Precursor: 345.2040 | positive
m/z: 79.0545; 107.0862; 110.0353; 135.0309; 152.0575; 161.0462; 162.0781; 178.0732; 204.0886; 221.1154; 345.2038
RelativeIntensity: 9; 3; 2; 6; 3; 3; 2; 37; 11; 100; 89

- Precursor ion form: [M+H]+
- What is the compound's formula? C17H24N6O2
- What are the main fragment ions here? 221.1154 C9H13N6O+; 204.0886 C9H10N5O+; 178.0732 C7H8N5O+; 161.0462 C7H5N4O+; 135.0309 C5H3N4O+; 107.0862 C8H11+; 79.0545 C6H7+
- Does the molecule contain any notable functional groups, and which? amide, piperazine, pyrazole, pyrimidine
- Structure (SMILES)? O=C(CCC1CCCC1)N1CCN(c2nc(=O)c3cn[nH]c3[nH]2)CC1
- Instrument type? Bruker timsTOF Pro 2
- CE: 20/40/60 eV combined
- Collision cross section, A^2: 191.3
